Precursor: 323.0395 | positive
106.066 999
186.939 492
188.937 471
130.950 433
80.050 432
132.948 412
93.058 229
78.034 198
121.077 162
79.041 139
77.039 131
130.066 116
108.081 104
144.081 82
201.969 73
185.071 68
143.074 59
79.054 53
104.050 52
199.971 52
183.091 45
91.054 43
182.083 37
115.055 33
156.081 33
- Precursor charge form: [M+H]+
- Best-fit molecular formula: C14H15BrN2O2
- Major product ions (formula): 186.939 C6H4BrO2+, 130.950 C4H4Br+, 121.077 C7H9N2+, 106.066 C7H8N+, 93.058 C6H7N+, 80.050 C5H6N+, 79.041 C5H5N+, 78.034 C5H4N+
- Which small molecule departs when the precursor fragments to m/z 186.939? C8H12N2
- Calculate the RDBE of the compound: 8
- Which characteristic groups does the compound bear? amide; pyridine; furan; aryl bromide
- Structural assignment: Cc1cc(Br)oc1C(=O)N(C)C(C)c1cccnc1
- Identified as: 5-bromo-N,3-dimethyl-N-[1-(pyridin-3-yl)ethyl]furan-2-carboxamide
- Which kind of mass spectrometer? Bruker timsTOF Pro 2
- CE: 60 eV
- CCS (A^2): 170.2
